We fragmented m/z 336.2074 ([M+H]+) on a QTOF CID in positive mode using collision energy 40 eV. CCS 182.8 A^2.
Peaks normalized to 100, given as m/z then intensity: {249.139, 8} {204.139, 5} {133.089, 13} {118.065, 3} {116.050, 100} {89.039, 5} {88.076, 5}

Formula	C21H25N3O
Smiles	Cc1cccc(C(CNCc2cccc(C#N)c2)N2CCOCC2)c1
